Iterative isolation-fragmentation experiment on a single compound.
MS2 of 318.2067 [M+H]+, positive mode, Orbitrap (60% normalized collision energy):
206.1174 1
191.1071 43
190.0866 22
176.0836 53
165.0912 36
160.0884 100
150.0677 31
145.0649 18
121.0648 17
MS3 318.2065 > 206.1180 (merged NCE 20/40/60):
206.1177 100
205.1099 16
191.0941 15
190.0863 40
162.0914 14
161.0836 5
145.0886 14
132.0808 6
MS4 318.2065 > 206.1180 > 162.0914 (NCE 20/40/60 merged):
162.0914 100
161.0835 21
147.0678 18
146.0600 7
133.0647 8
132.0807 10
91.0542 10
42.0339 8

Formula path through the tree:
C19H28NO3+ -(C7H12O)-> C12H16NO2+ -(C2H4O)-> C10H12NO+
Q: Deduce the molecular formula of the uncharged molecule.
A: C19H27NO3
Q: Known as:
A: Tetrabenazine
Q: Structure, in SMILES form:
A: COc1cc2c(cc1OC)C1CC(=O)C(CC(C)C)CN1CC2
